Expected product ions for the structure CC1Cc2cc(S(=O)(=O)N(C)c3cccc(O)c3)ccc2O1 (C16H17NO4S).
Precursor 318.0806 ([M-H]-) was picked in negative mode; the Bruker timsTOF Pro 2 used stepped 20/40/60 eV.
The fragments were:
1) 120.0452[76] (C7H6NO-)
2) 132.0579[975] (C9H8O-)
3) 133.0665[44] (C9H9O-)
4) 148.0524[389]
5) 161.0805[97]
6) 196.0202[493]
7) 197.0284[96] (C9H9O3S-)
8) 197.0342[41]
9) 197.9947[44]
10) 224.0847[27]
11) 318.0804[999] (C16H16NO4S-)
